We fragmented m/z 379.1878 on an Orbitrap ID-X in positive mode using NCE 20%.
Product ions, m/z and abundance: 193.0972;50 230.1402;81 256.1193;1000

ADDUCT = [M+H]+
FORMULA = C20H22N6O2
FRAGMENTS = 256.1193 C13H14N5O+, 230.1402 C12H16N5+, 193.0972 C10H13N2O2+
GROUPS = methoxy; urea; benzene ring; pyrazole
SMILES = COc1ccccc1NC(=O)NCCn1nc(-c2cnccn2)cc1C1CC1
